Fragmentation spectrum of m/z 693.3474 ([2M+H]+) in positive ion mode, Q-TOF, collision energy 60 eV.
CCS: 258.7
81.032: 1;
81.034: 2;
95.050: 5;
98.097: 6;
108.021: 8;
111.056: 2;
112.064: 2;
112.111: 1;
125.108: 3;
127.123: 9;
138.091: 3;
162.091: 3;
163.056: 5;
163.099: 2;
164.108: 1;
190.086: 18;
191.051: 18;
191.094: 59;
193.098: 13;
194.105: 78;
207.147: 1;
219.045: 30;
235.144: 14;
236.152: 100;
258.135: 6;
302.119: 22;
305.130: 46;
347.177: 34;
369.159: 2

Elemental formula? C19H23FN2O3
Q: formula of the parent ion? C38H47F2N4O6+
functional_groups: amide, tertiary amine, benzene ring, pyrrolidine, furan, aryl fluoride
Compound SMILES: CC1CN(C(=O)c2ccc(COc3ccccc3F)o2)CC1N(C)C
